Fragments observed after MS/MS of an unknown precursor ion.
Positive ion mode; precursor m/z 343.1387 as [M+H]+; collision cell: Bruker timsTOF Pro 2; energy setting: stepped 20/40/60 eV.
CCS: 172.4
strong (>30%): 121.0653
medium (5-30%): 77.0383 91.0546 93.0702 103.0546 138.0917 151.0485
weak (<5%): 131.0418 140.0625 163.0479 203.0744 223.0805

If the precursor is [M+H]+, then M = 343.1387 - 1.0073 = 342.1314 Da.
67 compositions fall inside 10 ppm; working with C15H17F3N4O2 (+3.1 ppm; RDBE 8).
Consistent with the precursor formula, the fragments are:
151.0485 C5H6F3N2+, loss of C10H12N2O2
138.0917 C8H12NO+, loss of C7H6F3N3O
121.0653 C8H9O+, loss of C7H9F3N4O
103.0546 C8H7+, loss of C7H11F3N4O2
93.0702 C7H9+, loss of C8H9F3N4O2
91.0546 C7H7+, loss of C8H11F3N4O2
77.0383 C6H5+, loss of C9H13F3N4O2
Bond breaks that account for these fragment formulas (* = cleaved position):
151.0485 *c1cn(C)nc1C(F)(F)F
138.0917 *NC1CCCc2occc21
121.0653 *C1CCCc2occc21
Final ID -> Cn1cc(CNC(=O)NC2CCCc3occc32)c(C(F)(F)F)n1 | C15H17F3N4O2
